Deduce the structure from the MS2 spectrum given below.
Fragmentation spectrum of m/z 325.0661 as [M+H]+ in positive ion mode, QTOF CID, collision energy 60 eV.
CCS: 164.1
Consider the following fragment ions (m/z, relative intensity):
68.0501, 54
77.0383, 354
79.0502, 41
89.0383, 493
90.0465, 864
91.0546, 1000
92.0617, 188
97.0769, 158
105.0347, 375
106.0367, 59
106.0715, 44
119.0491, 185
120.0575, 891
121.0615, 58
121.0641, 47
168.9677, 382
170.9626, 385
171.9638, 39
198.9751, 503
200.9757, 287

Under [M+H]+, neutral M equals 325.0661 - 1.0073 = 324.0588 Da.
Elemental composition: C13H17BrN4O, +0.8 ppm, RDBE 7.
Subformula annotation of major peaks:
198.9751 C8H8BrO+, loss of C5H10N4
120.0575 C6H6N3+, loss of C7H12BrNO
119.0491 C8H7O+, loss of C5H11BrN4
105.0347 C7H5O+, loss of C6H13BrN4
91.0546 C7H7+, loss of C6H11BrN4O; benzyl/tropylium
90.0465 C7H6+, loss of C6H12BrN4O
89.0383 C7H5+, loss of C6H13BrN4O
77.0383 C6H5+, loss of C7H13BrN4O; phenyl
Fragment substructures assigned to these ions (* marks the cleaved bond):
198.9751 *Cc1cc(OC)ccc1Br
119.0491 *Cc1cc(OC)ccc1*
105.0347 *c1ccc(OC)cc1*
Best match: COc1ccc(Br)c(CN(C)Cc2cn(C)nn2)c1 [C13H17BrN4O]
